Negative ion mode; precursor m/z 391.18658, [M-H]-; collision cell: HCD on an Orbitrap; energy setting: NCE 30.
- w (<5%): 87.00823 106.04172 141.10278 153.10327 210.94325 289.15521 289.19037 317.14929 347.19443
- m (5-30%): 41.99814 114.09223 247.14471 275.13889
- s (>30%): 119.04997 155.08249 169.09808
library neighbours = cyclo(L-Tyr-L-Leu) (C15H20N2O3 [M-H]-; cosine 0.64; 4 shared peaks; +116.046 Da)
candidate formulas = C23H33ClOS (-0.5 ppm), C12H31F2N6O2PS (+0.9 ppm), C20H28N2O6 (-2.2 ppm); 43 CHNOPSFCl formulas within 5 ppm
formula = C20H28N2O6
fragments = 169.09808 C8H13N2O2-; 155.08249 C7H11N2O2-; 119.04997 C8H7O-
rdbe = 8
name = JPM-OEt
smiles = CCOC(=O)C1OC1C(=O)NC(CC(C)C)C(=O)NCCc1ccc(O)cc1
